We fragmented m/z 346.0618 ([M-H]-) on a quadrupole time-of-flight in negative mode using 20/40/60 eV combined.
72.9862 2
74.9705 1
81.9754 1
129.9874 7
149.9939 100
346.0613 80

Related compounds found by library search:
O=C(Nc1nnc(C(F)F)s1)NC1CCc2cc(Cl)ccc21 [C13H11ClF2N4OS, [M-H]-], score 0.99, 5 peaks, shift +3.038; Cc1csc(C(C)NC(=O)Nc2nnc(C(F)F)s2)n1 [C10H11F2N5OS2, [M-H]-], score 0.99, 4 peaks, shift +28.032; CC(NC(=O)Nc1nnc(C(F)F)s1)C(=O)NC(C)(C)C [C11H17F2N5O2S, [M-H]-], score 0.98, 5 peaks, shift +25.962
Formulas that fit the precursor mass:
C12H21ClF2NO2PS (+1.0 ppm), C12H15F2N5OS2 (+1.3 ppm), C10H16ClF2N3O6 (-1.4 ppm), C9H11ClF5N7 (+1.8 ppm), C21H14ClNO2 (-6.4 ppm); 99 CHNOPSFCl formulas within 10 ppm
Which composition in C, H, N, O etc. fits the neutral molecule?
C12H15F2N5OS2
Ion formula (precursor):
C12H14F2N5OS2-
What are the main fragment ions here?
149.9939 C3H2F2N3S-; 129.9874 C3HFN3S-
Which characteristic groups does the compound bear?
urea, thiazole
Structure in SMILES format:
CC(C)(C)c1csc(CNC(=O)Nc2nnc(C(F)F)s2)n1
Identify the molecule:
3-[(4-tert-butyl-1,3-thiazol-2-yl)methyl]-1-[5-(difluoromethyl)-1,3,4-thiadiazol-2-yl]urea
